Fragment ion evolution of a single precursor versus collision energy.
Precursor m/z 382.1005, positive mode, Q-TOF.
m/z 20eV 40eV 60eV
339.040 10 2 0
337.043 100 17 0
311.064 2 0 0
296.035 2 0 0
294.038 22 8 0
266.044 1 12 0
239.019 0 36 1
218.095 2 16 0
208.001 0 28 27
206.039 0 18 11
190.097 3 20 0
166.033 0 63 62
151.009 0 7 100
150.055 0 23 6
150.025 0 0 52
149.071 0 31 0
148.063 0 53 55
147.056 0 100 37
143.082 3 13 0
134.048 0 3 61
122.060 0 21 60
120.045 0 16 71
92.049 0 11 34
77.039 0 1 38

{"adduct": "[M+H]+", "fragments": "337.043 C13H13N4O3S2+; 294.038 C12H12N3O2S2+; 266.044 C11H12N3OS2+; 208.001 C8H6N3S2+; 206.039 C9H8N3OS+; 143.082 C6H11N2O2+; 122.060 C7H8NO+; 120.045 C7H6NO+", "formula": "C15H19N5O3S2", "smiles": "CCNC(=O)NC(=O)C(C)Sc1nnc(Nc2ccccc2OC)s1"}
